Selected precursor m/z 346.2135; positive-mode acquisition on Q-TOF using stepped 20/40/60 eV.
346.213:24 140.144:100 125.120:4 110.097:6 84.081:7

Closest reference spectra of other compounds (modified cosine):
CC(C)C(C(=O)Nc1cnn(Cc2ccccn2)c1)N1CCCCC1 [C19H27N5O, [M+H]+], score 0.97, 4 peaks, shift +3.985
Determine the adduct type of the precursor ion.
[M+H]+
Candidate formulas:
C19H27N3O3 (+2.8 ppm), C13H28N7O2P (+5.8 ppm), C12H24FN9O2 (+7.3 ppm), C16H28F5NO (-8.3 ppm), C17H26F3N3O (+9.9 ppm); 27 CHNOPSFCl formulas within 10 ppm
Proposed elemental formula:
C19H27N3O3
Motif-indicating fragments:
84.081 = tetrahydropyridinium (piperidine type)
Structure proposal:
CC1Oc2ccc(NC(=O)C(C(C)C)N3CCCCC3)cc2NC1=O
